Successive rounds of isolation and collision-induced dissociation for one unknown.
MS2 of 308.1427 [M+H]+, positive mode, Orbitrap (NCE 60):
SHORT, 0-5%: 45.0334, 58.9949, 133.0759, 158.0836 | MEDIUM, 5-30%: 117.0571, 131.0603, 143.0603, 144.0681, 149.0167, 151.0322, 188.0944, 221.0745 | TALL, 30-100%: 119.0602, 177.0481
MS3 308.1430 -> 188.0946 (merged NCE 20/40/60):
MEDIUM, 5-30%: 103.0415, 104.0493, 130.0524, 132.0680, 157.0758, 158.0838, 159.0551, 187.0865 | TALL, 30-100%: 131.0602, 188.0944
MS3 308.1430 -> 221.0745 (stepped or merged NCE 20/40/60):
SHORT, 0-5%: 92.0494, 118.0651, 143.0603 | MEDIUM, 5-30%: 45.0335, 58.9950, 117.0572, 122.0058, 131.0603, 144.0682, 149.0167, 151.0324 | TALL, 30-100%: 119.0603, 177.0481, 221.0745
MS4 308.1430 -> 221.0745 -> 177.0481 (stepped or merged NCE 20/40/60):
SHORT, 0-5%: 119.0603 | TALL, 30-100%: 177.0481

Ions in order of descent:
C15H22N3O2S+ -(C4H9NO)-> C11H13N2OS+ -(C2H4O)-> C9H9N2S+
FORMULA: C15H21N3O2S
SMILES: CCCC(=O)NC(=S)Nc1ccccc1N1CCOCC1
